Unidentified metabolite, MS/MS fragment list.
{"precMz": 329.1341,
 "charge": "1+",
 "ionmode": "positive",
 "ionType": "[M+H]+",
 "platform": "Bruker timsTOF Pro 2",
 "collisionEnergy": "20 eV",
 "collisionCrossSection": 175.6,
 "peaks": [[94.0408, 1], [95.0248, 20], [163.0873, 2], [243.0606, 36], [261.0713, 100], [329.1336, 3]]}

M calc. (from [M+H]+): 329.1341 - 1.0073 = 328.1268 Da
A 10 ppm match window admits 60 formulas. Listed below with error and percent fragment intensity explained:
C14H20N2O7 -0.7 ppm, 100%
C17H25ClO2S +1.4 ppm, 100%
C16H25O3PS +1.9 ppm, 100%
C13H15F3N6O +2.7 ppm, 100%
C15H16N6O3 -4.8 ppm, 100%
Fragment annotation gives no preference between C13H15F3N6O and C14H20N2O7; C13H15F3N6O is the formula (+2.7 ppm, RDBE 8).
Working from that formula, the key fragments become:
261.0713 C8H8F3N6O+, loss of C5H8
243.0606 C8H6F3N6+, loss of C5H10O
95.0248 C4H3N2O+, loss of C9H13F3N4
Candidate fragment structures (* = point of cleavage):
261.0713 *n1nccc1C(=O)NCc1nc(C(F)(F)F)n[nH]1
95.0248 *C(=O)c1ccnn1*
Verdict: O=C(NCc1nc(C(F)(F)F)n[nH]1)c1ccnn1C1CCCC1 (formula C13H15F3N6O).
